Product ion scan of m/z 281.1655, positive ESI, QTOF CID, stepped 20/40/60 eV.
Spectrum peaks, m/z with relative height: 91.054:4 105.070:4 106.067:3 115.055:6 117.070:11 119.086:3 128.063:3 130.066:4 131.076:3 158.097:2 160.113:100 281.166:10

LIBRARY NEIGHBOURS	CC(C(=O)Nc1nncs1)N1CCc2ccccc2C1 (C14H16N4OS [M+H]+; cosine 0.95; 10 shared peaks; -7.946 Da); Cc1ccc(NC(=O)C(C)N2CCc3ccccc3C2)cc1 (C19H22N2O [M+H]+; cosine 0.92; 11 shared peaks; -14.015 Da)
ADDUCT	[M+H]+
FORMULA	C18H20N2O
FRAGMENTS	160.113 C11H14N+; 117.070 C9H9+; 115.055 C9H7+
DIAGNOSTIC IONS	91.054 = benzyl/tropylium
SMILES	CC(C(=O)Nc1ccccc1)N1CCc2ccccc2C1
